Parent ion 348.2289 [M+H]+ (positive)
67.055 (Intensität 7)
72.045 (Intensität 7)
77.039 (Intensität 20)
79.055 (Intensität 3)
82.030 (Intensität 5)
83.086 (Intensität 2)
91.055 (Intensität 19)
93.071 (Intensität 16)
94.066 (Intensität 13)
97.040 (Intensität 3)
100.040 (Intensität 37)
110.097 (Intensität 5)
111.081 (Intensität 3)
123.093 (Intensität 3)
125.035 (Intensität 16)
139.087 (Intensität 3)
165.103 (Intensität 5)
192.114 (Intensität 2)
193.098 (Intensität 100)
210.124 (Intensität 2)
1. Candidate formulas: C19H29N3O3 (+2.1 ppm), C17H26FN7 (-5.0 ppm), C14H27F2N7O (-8.3 ppm), C17H28F3N3O (+9.1 ppm); 20 CHNOPSFCl formulas within 10 ppm
2. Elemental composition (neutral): C19H29N3O3
3. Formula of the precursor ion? C19H30N3O3+
4. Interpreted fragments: 193.098 C10H13N2O2+; 91.055 C7H7+; 77.039 C6H5+
5. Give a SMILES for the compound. CCOC1CC(NC(=O)CCc2nnc(C3CCCC3)o2)C12CCC2
6. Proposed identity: 3-(5-cyclopentyl-1,3,4-oxadiazol-2-yl)-N-{3-ethoxyspiro[3.3]heptan-1-yl}propanamide
7. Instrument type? Bruker timsTOF Pro 2
8. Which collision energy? 40 eV
9. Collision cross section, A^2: 197.9
